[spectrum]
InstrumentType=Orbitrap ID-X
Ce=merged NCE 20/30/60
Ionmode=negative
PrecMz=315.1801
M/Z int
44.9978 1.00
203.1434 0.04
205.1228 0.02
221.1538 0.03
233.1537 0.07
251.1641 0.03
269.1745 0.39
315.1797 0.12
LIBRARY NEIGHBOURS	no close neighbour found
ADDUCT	[M+HCOO]-
FORMULA	C15H26O4
PRECURSOR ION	C16H27O6-
CLASS	Organic oxygen compounds > Organooxygen compounds > Alcohols and polyols
SMILES	CC1(C)CCCC2(C)C1C(O)C=C(CO)C2(O)CO
NAME	12-Hydroxy-6-epi-albrassitriol
